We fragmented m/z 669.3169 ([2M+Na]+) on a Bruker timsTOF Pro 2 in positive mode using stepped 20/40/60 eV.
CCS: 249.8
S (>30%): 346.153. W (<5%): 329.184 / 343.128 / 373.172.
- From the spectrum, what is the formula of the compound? C19H21N3O2
